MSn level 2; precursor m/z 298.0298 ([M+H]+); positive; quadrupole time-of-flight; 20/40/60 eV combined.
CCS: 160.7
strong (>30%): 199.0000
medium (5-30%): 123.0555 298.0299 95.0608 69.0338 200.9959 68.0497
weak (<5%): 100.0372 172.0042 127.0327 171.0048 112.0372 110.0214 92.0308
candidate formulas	C13H12ClNO3S (-0.4 ppm), C9H10F3N3OS2 (+2.6 ppm), C10H13ClFNO4S (-4.2 ppm), C11H9ClFN5S (-8.7 ppm); 61 CHNOPSFCl formulas within 10 ppm
formula	C9H10F3N3OS2
precursor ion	C9H11F3N3OS2+
fragments	199.0000 C7H7N2OS2+, 100.0372 C2H5F3N+
rdbe	5
groups	amide, thioether, trifluoromethyl
smiles	O=C(CSc1nnc(C2CC2)s1)NCC(F)(F)F
